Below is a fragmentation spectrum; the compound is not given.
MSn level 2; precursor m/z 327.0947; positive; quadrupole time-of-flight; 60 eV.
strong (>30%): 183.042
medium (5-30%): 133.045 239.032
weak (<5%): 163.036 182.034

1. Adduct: [M+H]+
2. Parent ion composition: C15H14F3N2O3+
3. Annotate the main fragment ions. 239.032 C12H6F3O2+, 183.042 C10H6F3+, 182.034 C10H5F3+
4. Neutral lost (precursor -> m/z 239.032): C3H8N2O
5. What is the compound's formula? C15H13F3N2O3
6. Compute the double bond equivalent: 9
7. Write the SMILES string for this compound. C(=O)(NCC(=O)NC)c1ccc(-c2cccc(C(F)(F)F)c2)o1
